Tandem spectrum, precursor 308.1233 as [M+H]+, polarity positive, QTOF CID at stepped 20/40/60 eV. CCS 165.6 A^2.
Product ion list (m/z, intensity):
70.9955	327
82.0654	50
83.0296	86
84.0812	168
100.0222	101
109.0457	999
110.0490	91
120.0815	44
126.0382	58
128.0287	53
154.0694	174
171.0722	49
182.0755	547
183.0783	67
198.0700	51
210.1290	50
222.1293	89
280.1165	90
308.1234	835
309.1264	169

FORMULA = C15H18FN3OS
SMILES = C1CN(Cc2csnn2)CCC1OCc1ccccc1F
